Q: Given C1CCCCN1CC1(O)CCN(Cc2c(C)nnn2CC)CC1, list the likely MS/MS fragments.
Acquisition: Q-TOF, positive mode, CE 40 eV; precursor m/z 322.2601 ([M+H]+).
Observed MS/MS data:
84.0818: 5
96.0564: 44
96.0818: 11
98.0974: 12
108.0815: 10
110.0970: 21
124.0874: 100
128.1075: 12
136.1125: 10
138.1280: 4
148.1130: 3
150.1283: 10
152.1441: 16
179.1545: 4
180.1625: 7
193.1701: 15
